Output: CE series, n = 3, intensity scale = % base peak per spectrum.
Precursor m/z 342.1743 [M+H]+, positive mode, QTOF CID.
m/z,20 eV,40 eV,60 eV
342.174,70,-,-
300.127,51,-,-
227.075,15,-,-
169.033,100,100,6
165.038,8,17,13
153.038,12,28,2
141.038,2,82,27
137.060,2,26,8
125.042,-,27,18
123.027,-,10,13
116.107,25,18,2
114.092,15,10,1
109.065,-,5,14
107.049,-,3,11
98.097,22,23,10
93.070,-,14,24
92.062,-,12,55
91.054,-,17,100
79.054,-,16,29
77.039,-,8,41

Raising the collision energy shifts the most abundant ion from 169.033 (C8H9O2S+) to 91.054 (C7H7+).
Which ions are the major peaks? 300.127 C14H22NO4S+, 227.075 C11H15O3S+, 169.033 C8H9O2S+, 165.038 C9H9OS+, 153.038 C8H9OS+, 141.038 C7H9OS+, 125.042 C7H9S+, 123.027 C7H7S+
Best-fit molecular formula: C17H27NO4S
Give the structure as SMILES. Cc1cc(OCCC)c(S(=O)(=O)N2CC(C)OC(C)C2)cc1C
